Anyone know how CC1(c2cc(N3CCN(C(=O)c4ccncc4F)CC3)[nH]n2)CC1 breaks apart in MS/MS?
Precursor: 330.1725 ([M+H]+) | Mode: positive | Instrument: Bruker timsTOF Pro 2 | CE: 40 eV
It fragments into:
96.025:15 110.072:8 121.077:3 122.074:7 124.020:100 137.096:7 138.103:8 150.104:28 162.104:3 164.119:75 167.062:25 191.130:17 193.078:32 204.138:6 205.145:15 213.078:8 267.125:46 287.131:13 292.157:5 330.174:18
